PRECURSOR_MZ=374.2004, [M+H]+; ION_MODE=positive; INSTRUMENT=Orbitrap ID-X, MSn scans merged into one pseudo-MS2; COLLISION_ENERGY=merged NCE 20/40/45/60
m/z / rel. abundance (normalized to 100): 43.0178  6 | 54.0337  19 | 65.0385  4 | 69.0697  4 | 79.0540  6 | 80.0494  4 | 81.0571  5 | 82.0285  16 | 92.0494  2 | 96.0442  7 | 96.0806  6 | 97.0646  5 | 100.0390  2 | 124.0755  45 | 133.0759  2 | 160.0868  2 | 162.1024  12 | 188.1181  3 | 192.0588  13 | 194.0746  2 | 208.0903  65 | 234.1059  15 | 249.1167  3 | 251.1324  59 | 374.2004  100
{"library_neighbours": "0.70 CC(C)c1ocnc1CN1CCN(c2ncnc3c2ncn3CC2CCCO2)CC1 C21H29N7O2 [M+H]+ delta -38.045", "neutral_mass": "373.1936", "formula": "C19H27N5OS", "precursor_ion": "C19H28N5OS+", "fragments": "251.1324 C12H19N4S+, 208.0903 C10H14N3S+, 124.0755 C7H10NO+, 82.0285 C4H4NO+, 54.0337 C3H4N+", "rdbe": "9", "smiles": "CSc1nc(C2CC2)cc(N2CCN(Cc3ncoc3C(C)C)CC2)n1"}
